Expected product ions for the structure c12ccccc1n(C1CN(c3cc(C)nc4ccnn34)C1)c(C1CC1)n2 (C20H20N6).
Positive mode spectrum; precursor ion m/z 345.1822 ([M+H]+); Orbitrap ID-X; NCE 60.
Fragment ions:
161.0820,100 [C8H9N4+] 169.0759,40 [C11H9N2+] 156.0679,37 [C10H8N2+] 171.0916,34 [C11H11N2+] 185.1072,27 [C12H13N2+] 119.0602,23 [C7H7N2+] 187.0977,23 [C10H11N4+] 134.0711,19 [C7H8N3+] 197.1072,14 [C13H13N2+] 182.0838,12 [C12H10N2+] 93.0446,12 160.0867,12 [C9H10N3+] 108.0555,12 132.0555,11 [C7H6N3+] 170.0839,11 [C11H10N2+] 105.0446,10
